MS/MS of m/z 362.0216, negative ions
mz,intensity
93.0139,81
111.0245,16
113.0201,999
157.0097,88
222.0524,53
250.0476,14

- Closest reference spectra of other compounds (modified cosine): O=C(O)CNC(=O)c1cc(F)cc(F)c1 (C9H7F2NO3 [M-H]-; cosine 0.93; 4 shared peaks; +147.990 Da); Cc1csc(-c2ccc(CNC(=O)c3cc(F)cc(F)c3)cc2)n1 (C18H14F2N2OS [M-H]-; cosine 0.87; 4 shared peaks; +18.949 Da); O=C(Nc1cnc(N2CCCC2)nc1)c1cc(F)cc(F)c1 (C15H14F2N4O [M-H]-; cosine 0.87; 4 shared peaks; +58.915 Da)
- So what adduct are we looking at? [M+Cl]-
- Which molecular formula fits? C15H9F4NO3
- Degrees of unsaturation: 10
- Functional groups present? ester, amide, benzene ring, aryl fluoride
- SMILES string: O=C(COC(=O)c1ccc(F)cc1F)Nc1cc(F)cc(F)c1
- Instrument: Orbitrap ID-X
- Which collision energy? 60% (normalized)
